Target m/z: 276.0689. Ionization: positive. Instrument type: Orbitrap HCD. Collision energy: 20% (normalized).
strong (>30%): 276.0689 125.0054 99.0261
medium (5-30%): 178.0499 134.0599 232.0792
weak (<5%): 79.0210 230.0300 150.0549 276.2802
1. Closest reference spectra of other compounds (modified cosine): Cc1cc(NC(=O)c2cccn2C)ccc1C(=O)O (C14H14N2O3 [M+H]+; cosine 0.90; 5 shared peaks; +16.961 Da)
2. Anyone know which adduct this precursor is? [M+H]+
3. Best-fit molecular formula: C14H13NO3S
4. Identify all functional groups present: carboxylic acid; amide; benzene ring; thiophene
5. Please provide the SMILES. Cc1cc(NC(=O)c2cscc2C)ccc1C(=O)O
